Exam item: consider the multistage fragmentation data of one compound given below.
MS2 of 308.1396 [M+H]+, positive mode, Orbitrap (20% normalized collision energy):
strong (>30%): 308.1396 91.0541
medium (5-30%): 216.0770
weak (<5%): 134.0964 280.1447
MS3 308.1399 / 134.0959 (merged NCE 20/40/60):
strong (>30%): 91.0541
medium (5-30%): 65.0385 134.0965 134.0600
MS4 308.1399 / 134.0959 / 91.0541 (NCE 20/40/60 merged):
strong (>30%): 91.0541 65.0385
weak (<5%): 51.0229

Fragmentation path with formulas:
C18H18N3O2+, minus C9H6N2O2 gives C9H12N+, minus C2H5N gives C7H7+
Formula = C18H17N3O2
Smiles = O=C1CN(c2nc3ccccc3o2)CCN1Cc1ccccc1
